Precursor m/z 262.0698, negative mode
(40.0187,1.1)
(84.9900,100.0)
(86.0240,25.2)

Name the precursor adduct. [M-H]-. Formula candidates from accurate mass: C11H12F3NO3 (+0.6 ppm), C17H13NS (+0.8 ppm), C7H11F2N7S (+2.3 ppm), C5H13F3N5O2P (+4.5 ppm), C7H14N5O4P (-4.8 ppm); 14 CHNOPSFCl formulas within 5 ppm. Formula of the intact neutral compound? C11H12F3NO3. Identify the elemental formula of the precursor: C11H11F3NO3-. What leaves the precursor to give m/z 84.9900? C10H11NO2. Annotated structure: CC(N)(Cc1ccc(OC(F)(F)F)cc1)C(=O)O. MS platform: Orbitrap ID-X. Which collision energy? NCE 60%.
